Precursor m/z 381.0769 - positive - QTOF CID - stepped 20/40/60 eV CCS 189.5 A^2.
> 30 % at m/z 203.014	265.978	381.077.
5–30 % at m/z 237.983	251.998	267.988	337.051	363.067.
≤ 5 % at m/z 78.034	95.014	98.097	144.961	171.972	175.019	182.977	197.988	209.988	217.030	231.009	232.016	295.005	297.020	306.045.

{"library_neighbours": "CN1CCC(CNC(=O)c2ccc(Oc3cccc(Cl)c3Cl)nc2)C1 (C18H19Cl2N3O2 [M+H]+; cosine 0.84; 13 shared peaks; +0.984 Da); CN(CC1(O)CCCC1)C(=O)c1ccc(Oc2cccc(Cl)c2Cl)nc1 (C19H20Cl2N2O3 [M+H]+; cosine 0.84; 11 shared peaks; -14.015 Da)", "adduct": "[M+H]+", "neutral_mass": "380.0694", "formula": "C18H18Cl2N2O3", "precursor_ion": "C18H19Cl2N2O3+", "fragments": "363.067 C18H17Cl2N2O2+, 265.978 C12H6Cl2NO2+, 237.983 C11H6Cl2NO+", "groups": "amide, alcohol, benzene ring, pyridine, aryl chloride", "smiles": "CN(CC1CC(O)C1)C(=O)c1ccc(Oc2cccc(Cl)c2Cl)nc1"}
